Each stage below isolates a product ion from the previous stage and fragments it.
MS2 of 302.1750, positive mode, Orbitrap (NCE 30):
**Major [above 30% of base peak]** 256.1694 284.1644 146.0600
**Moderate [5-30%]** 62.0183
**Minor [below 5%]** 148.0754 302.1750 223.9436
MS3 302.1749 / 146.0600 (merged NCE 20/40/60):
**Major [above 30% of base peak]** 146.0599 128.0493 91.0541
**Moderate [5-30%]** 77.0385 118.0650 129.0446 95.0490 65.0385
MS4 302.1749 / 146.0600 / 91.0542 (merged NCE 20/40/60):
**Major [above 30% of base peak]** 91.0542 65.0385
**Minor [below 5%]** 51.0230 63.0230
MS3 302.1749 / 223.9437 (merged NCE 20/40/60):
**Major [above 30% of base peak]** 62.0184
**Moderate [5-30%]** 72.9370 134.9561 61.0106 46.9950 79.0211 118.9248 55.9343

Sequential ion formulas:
C18H24NO3+, minus C9H16O2 gives C9H8NO+, minus C2HNO gives C7H7+
ADDUCT: [M+H]+
FORMULA: C18H23NO3
CLASS: Organoheterocyclic compounds > Indoles and derivatives
SMILES: CC1(C(=O)O)CCC(C(=O)N2CCc3ccccc32)C1(C)C
